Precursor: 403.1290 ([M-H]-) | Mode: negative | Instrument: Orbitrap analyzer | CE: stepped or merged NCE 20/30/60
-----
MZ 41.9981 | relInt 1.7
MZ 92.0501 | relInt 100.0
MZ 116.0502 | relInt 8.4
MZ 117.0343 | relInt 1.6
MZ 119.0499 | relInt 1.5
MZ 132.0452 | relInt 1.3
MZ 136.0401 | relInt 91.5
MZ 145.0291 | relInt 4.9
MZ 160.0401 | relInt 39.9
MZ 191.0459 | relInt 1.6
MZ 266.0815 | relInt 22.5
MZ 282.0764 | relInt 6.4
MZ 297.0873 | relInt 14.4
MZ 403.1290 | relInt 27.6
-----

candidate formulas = C18H20F4N2O4 (+0.9 ppm), C15H25Cl2F3N4O (+1.3 ppm), C23H20N2O5 (-2.3 ppm); 85 CHNOPSFCl formulas within 5 ppm
formula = C23H20N2O5
fragments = 297.0873 C16H13N2O4-; 266.0815 C16H12NO3-; 160.0401 C9H6NO2-; 136.0401 C7H6NO2-; 92.0501 C6H6N-
class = Carboxylic acids and derivatives / Amino acids, peptides, and analogues
smiles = O=C(O)c1ccc(NC(=O)C(Cc2ccc(O)cc2)NC(=O)c2ccccc2)cc1
name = bentiromide
